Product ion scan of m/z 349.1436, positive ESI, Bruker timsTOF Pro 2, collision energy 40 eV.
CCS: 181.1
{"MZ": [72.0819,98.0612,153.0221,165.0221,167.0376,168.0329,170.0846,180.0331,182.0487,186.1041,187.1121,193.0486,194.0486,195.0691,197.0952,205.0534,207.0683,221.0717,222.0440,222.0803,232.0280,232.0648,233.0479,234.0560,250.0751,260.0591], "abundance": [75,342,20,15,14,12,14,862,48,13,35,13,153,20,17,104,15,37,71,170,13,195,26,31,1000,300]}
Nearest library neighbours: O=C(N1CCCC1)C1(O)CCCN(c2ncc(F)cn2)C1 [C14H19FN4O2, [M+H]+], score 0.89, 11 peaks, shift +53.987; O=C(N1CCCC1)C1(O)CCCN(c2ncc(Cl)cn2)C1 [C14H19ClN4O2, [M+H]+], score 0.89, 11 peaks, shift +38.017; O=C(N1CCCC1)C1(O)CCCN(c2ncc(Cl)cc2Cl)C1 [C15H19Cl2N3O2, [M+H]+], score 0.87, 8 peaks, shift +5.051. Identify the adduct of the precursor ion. [M+H]+. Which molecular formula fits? C17H21ClN4O2. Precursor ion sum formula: C17H22ClN4O2+. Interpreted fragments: 260.0591 C13H11ClN3O+; 250.0751 C12H13ClN3O+; 232.0648 C12H11ClN3+; 222.0803 C11H13ClN3+; 205.0534 C11H10ClN2+; 194.0486 C9H9ClN3+; 180.0331 C8H7ClN3+; 98.0612 C5H8NO+. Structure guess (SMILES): c1nc(N2CCCC(O)(C(=O)N3CCCC3)C2)c(C#N)c(C)c1Cl.
